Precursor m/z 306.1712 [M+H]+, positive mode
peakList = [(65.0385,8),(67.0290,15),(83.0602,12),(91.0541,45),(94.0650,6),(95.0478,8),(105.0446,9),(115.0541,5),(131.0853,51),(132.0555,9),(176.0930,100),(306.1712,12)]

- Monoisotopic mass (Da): 305.1640
- Formulas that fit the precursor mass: C14H24FNO5 (+0.2 ppm), C18H19N5 (-0.4 ppm), C10H23N7O2S (+1.7 ppm), C15H28FNS2 (-2.6 ppm), C15H25F2NOS (+4.7 ppm); 8 CHNOPSFCl formulas within 5 ppm
- Which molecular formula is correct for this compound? C18H19N5
- Fragmentation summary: 176.0930 C8H10N5+, 131.0853 C10H11+, 91.0541 C7H7+, 83.0602 C4H7N2+, 67.0290 C3H3N2+
- Fingerprint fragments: 91.0541 = benzyl/tropylium
- Output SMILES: Cc1cnn(-c2cc(NC3CCCc4ccccc43)ncn2)c1
- Instrument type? Orbitrap ID-X, MSn scans merged into one pseudo-MS2
- Energy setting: stepped or merged NCE 20/30/40/60
